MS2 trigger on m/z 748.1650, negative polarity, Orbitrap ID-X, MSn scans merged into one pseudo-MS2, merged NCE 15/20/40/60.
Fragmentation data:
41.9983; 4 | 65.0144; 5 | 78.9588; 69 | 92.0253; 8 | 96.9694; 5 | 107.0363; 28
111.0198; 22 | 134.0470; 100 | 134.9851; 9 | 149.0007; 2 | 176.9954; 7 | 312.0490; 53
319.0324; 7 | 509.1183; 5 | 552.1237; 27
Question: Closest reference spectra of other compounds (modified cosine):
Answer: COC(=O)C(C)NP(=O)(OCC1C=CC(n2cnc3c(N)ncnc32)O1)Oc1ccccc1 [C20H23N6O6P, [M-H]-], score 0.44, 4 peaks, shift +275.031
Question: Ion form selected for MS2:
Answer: [M+HCOO]-
Question: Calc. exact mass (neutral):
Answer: 703.1673
Question: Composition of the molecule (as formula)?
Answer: C25H34N7O13PS
Question: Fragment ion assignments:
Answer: 134.0470 C5H4N5-; 111.0198 C4H3N2O2-; 96.9694 H2O4P-; 78.9588 O3P-; 65.0144 C3HN2-
Question: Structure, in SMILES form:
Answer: OCC1OC(n2ccc(=O)[nH]c2=O)C(OC)C1OP(=O)(OCC1OC(n2cnc3c(N)ncnc32)CC1O)SCOC(=O)OC(C)C
Question: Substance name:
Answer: Inarigivir soproxil
